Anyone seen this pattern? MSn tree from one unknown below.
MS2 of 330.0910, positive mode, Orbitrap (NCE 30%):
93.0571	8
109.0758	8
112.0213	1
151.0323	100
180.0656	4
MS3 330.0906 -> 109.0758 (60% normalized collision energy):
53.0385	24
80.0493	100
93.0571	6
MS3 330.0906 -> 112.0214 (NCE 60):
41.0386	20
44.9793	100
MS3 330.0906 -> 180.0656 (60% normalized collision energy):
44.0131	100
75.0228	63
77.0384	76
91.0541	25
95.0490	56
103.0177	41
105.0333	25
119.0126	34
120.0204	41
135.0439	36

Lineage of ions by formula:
C16H16N3O3S+ -(C10H7NO3S)-> C6H9N2+
C16H16N3O3S+ -(C7H6N2S)-> C9H10NO3+
ADDUCT: [M+H]+
FORMULA: C16H15N3O3S
SMILES: N(C(=O)c1cccc(C(=O)OC)c1)C(=S)NCc1cccnc1
NAME: methyl 3-{[(pyridin-3-ylmethyl)carbamothioyl]carbamoyl}benzoate
